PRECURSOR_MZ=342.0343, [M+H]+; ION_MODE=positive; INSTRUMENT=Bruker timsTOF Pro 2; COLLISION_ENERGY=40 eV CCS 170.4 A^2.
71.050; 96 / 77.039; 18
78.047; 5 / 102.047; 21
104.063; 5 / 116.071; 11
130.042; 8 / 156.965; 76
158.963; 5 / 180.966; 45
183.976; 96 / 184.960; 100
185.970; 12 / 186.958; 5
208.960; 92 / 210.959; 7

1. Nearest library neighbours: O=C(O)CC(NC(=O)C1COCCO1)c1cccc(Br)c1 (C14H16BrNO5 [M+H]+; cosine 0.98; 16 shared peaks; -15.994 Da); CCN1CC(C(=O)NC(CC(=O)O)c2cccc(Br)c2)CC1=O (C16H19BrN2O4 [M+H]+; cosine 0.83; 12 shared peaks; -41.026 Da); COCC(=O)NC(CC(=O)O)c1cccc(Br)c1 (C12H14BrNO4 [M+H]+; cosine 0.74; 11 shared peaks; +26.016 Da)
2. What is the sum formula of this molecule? C14H16BrNO4
3. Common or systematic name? 3-(3-bromophenyl)-3-[(oxolan-2-yl)formamido]propanoic acid
4. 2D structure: O=C(O)CC(NC(=O)C1CCCO1)c1cccc(Br)c1
